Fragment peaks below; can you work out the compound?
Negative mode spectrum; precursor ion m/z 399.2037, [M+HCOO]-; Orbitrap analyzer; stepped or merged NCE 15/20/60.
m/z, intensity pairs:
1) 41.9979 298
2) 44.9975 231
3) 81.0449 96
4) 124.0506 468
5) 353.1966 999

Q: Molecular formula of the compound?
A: C20H26N4O2
Q: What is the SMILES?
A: Cc1cc(C(=O)N2CCC(O)(c3ccccc3)C(N3CCCC3)C2)n[nH]1
Q: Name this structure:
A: 1-(3-METHYL-1H-PYRAZOLE-5-CARBONYL)-4-PHENYL-3-(PYRROLIDIN-1-YL)PIPERIDIN-4-OL
